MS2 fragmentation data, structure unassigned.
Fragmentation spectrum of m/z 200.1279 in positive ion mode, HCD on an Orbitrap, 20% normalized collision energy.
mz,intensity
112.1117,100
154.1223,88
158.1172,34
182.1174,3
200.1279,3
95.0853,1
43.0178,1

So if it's [M+H]+, the molecule itself is 200.1279 - 1.0073 = 199.1206 Da.
Only C10H17NO3 satisfies the 5 ppm criterion, deviating by -1.1 ppm (RDBE 3).
Breaking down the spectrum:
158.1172 C8H16NO2+, loss of ketene (C2H2O)
154.1223 C9H16NO+, loss of formic acid (or H2O + CO) (CH2O2)
112.1117 C7H14N+, loss of C3H4O3
Portions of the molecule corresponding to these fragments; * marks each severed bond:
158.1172 *NC1(C(=O)O)CCC(C)CC1
154.1223 *C1(NC(C)=O)CCC(C)CC1
112.1117 *NC1(*)CCC(C)CC1
Assigned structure CC(=O)NC1(C(=O)O)CCC(C)CC1; molecular formula C10H17NO3.
